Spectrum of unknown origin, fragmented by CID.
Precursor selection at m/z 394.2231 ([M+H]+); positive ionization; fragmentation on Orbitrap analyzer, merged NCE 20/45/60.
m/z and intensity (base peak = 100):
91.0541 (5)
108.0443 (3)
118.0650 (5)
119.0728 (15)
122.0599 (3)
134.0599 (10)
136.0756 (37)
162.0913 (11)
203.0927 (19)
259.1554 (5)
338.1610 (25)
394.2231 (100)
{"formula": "C22H27N5O2", "smiles": "CCC(C)n1ncn(-c2ccc(N3CCN(c4ccc(O)cc4)CC3)cc2)c1=O"}
